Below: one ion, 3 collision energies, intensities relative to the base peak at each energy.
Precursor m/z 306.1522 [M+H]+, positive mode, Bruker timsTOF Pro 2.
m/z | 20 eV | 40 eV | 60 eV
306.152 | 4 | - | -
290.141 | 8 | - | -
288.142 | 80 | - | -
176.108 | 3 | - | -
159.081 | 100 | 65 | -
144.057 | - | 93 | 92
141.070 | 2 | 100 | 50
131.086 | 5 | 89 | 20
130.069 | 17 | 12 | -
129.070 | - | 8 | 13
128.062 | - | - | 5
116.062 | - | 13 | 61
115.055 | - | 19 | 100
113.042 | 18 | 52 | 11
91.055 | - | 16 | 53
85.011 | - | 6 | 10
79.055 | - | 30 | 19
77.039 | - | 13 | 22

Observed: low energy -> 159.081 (C11H11O+) base peak; high energy -> 115.055 (C9H7+) base peak.
1. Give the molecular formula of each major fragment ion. 288.142 C17H22NOS+; 159.081 C11H11O+; 144.057 C10H8O+; 141.070 C11H9+; 131.086 C10H11+; 130.069 C6H12NS+; 129.070 C10H9+; 116.062 C9H8+
2. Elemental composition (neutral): C17H23NO2S
3. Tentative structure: Cc1ccccc1C1CC1C(=O)NCC1(O)CCSCC1
